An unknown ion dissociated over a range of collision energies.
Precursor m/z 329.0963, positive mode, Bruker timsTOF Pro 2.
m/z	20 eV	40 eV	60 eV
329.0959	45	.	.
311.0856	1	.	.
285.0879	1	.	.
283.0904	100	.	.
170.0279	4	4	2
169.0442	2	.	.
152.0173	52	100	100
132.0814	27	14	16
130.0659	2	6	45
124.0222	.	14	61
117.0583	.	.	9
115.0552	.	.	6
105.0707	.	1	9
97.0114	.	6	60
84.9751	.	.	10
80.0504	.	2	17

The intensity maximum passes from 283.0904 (C16H15N2OS+) at low energy to 152.0173 (C7H6NOS+) at high energy.
{"adduct": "[M+H]+", "fragments": "283.0904 C16H15N2OS+; 152.0173 C7H6NOS+; 132.0814 C9H10N+; 130.0659 C9H8N+; 124.0222 C6H6NS+", "formula": "C17H16N2O3S", "smiles": "O=C(O)C1Cc2ccccc2CN1C(=O)c1csc(C2CC2)n1"}
